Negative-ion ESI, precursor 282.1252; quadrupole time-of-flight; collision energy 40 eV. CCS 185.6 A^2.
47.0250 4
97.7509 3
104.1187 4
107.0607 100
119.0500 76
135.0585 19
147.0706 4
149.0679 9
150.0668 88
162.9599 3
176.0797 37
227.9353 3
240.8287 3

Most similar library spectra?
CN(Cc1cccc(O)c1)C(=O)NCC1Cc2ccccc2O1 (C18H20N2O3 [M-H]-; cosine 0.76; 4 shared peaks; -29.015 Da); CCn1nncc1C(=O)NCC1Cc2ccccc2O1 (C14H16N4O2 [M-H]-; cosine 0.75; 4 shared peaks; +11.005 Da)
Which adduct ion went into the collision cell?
[M-H]-
Composition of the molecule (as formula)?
C16H17N3O2
Anyone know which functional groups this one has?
amide; benzene ring; pyrazole
Tentative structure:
O=C(NCC1Cc2ccccc2O1)c1cc(C2CC2)[nH]n1
